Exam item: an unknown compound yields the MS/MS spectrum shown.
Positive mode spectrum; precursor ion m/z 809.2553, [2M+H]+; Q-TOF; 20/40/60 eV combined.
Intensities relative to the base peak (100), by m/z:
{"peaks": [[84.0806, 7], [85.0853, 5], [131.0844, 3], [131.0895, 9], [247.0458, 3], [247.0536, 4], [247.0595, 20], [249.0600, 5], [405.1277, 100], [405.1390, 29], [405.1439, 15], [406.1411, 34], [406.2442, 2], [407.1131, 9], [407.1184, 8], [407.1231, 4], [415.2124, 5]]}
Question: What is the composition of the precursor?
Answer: C40H49N4O6S4+
Question: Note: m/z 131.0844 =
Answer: C10H11+
Question: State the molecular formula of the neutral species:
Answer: C20H24N2O3S2
Question: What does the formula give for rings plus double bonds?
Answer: 10
Question: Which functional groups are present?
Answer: amide, sulfonamide, benzene ring, piperidine, thiophene
Question: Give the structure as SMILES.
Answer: O=C(Cc1ccc2c(c1)CCC2)N1CCC(NS(=O)(=O)c2cccs2)CC1
Question: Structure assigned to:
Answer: N-{1-[2-(2,3-dihydro-1H-inden-5-yl)acetyl]piperidin-4-yl}thiophene-2-sulfonamide
